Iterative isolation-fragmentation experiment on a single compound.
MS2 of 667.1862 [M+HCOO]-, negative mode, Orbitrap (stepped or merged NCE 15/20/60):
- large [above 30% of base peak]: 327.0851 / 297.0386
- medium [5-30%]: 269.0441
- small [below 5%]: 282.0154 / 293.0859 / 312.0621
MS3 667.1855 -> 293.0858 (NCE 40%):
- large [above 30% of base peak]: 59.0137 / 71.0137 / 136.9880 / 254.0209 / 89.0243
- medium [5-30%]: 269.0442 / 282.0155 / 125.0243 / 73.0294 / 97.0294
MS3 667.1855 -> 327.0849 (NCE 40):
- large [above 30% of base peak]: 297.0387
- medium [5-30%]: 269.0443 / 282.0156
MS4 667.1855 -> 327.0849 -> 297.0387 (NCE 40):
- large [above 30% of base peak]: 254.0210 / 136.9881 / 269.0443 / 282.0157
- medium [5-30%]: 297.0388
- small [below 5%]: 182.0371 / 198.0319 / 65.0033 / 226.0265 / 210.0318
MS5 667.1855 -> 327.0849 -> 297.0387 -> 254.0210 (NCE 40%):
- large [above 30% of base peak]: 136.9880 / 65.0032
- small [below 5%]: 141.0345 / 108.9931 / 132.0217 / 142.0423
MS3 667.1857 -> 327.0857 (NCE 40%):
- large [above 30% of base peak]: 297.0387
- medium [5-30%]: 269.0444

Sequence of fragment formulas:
C30H35O17- -(C19H18O8)-> C11H17O9-
C30H35O17- -(C12H20O11)-> C18H15O6- -(C2H6)-> C16H9O6- -(C2H3O)-> C14H6O5-
1. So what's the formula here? C29H34O15
2. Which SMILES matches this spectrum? COc1ccc(-c2coc3c(OC)c(OC)cc(OC4OC(CO)C(O)C(O)C4OC4OCC(O)C(O)C4O)c3c2=O)cc1
